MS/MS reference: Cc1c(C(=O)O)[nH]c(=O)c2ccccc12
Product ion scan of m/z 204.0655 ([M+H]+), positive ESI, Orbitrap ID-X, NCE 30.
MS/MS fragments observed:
{{130.0649, 0.11}[C9H8N+] {131.0489, 0.03} {158.0597, 1.00}[C10H8NO+] {176.0704, 0.89}[C10H10NO2+] {204.0654, 0.24}[C11H10NO3+]}
